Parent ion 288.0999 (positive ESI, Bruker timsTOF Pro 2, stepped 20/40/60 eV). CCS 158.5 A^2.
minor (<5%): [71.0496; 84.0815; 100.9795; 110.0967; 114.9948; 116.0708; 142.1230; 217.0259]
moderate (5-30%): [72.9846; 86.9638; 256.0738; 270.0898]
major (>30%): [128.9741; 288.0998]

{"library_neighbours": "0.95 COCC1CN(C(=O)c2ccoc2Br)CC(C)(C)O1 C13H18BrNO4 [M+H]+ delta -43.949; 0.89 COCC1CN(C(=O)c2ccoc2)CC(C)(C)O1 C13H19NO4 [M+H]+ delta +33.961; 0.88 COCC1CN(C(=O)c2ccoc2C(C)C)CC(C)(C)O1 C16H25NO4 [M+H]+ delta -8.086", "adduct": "[M+H]+", "neutral_mass": "287.0924", "formula": "C13H18ClNO4", "fragments": "270.0898 C13H17ClNO3+, 256.0738 C12H15ClNO3+, 128.9741 C5H2ClO2+", "smiles": "COCC1CN(C(=O)c2ccoc2Cl)CC(C)(C)O1"}
